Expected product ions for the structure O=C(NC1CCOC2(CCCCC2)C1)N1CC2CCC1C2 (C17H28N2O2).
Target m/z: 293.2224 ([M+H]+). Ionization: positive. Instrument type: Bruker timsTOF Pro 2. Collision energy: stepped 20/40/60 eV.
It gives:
major (> 30 %): 81.0703 [C6H9+]	124.0767 [C7H10NO+]	141.1032 [C7H13N2O+]	293.2232 [C17H29N2O2+]. moderate (5–30 %): 77.0390 [C6H5+]	79.0547 [C6H7+]	80.0499 [C5H6N+]	93.0707 [C7H9+]	135.1177 [C10H15+]	153.1285 [C10H17O+]	197.1293 [C10H17N2O2+]. minor (≤ 5 %): 67.0548 [C5H7+]	91.0552 [C7H7+]	96.0816 [C6H10N+]	98.0970 [C6H12N+]	107.0869 [C8H11+]	109.1024 [C8H13+]	167.1181 [C9H15N2O+].
